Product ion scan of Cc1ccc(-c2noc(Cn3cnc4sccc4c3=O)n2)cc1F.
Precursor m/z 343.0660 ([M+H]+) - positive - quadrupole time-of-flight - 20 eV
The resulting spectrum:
mz,intensity
135.002,7
163.067,4
165.012,86
167.009,5
193.007,100
195.004,6
286.044,8
315.071,5
343.066,71
Collision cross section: 184.3
